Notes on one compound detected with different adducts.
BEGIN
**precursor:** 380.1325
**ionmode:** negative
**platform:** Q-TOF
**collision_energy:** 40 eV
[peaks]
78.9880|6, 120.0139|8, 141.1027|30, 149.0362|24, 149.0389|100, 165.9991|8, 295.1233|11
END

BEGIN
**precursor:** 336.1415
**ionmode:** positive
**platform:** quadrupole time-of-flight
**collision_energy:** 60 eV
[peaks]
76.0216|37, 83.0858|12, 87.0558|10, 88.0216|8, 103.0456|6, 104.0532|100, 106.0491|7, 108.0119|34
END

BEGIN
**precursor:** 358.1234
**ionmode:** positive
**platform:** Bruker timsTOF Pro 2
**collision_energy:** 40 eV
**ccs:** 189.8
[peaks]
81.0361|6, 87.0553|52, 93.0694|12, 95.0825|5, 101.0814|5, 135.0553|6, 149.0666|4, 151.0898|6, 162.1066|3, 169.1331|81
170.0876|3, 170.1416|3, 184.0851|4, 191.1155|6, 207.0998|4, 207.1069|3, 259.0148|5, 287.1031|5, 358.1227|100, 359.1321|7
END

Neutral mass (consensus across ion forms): 335.1343 from 380.1325 as [M+HCOO]-, 335.1342 from 336.1415 as [M+H]+, 335.1342 from 358.1234 as [M+Na]+
Q: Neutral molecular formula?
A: C13H25N3O3S2
Q: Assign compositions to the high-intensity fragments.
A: from the [M+H]+ precursor, 108.0119 C2H6NO2S+; 104.0532 C4H10NS+; 87.0558 C3H7N2O+; 83.0858 C6H11+; 76.0216 C2H6NS+
Q: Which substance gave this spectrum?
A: 1-cyclohexyl-3-[2-(thiomorpholine-4-sulfonyl)ethyl]urea
Q: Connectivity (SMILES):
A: O=C(NCCS(=O)(=O)N1CCSCC1)NC1CCCCC1
